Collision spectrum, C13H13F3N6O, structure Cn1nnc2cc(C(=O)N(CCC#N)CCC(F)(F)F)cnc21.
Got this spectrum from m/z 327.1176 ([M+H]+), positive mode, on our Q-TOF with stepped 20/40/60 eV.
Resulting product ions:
79.0411 = 18
106.0486 = 13 "C4H6F2N+"
129.0458 = 23
133.0390 = 12
133.0426 = 17
152.0888 = 18
274.0918 = 15
327.1185 = 100
Collision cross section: 168.9
